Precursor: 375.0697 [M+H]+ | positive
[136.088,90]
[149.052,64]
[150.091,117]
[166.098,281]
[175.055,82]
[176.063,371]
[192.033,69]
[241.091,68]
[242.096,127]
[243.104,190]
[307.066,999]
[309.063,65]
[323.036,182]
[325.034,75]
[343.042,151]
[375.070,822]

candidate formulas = C14H16ClFN4O3S (+2.3 ppm), C14H13F3N4O3S (-9.7 ppm), C13H21F2O4PS2 (+10.0 ppm); 189 CHNOPSFCl formulas within 10 ppm
formula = C14H16ClFN4O3S
fragments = 343.042 C13H13ClFN4O2S+; 323.036 C13H12ClN4O2S+; 307.066 C13H12FN4O2S+
smiles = COCc1nc2n(n1)CCCC2NS(=O)(=O)c1c(F)cccc1Cl
instrument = Bruker timsTOF Pro 2
collision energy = stepped 20/40/60 eV
ccs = 177.6
